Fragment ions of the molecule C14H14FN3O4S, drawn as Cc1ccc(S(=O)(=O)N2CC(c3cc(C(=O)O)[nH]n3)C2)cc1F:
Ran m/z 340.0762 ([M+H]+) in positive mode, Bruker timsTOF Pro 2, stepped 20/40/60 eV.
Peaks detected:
+++, > 30 %: 109.045; 121.040; 322.066
++, 5–30 %: 83.029; 94.053; 133.040; 173.007; 340.076
CCS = 178.9
